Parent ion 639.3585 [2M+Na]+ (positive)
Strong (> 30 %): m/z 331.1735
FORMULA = C15H24N4O3
FRAGMENTS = 331.1735 C15H24N4NaO3+
INSTRUMENT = Bruker timsTOF Pro 2
COLLISION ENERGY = 20 eV
CCS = 266.1
